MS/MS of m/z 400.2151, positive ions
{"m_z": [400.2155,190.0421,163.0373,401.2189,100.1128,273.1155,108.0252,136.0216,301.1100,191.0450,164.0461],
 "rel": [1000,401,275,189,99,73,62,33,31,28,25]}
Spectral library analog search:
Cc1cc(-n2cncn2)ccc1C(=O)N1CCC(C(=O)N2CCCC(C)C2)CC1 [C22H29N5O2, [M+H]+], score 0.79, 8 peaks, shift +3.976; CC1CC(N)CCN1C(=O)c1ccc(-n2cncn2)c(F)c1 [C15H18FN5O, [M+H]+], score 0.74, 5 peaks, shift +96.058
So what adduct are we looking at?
[M+H]+
What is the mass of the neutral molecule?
399.2071
What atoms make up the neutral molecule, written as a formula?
C21H26FN5O2
Fragment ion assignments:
273.1155 C14H14FN4O+; 190.0421 C9H5FN3O+; 136.0216 C7H3FNO+; 108.0252 C6H3FN+; 100.1128 C6H14N+
Determine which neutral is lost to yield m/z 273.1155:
C7H13NO
Assigned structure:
CC1CCCN(C(=O)C2CCN(C(=O)c3ccc(-n4cncn4)c(F)c3)CC2)C1
Title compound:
1-{1-[3-fluoro-4-(1H-1,2,4-triazol-1-yl)benzoyl]piperidine-4-carbonyl}-3-methylpiperidine
Which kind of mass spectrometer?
Bruker timsTOF Pro 2
Which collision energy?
20/40/60 eV combined
Collision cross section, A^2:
214.3
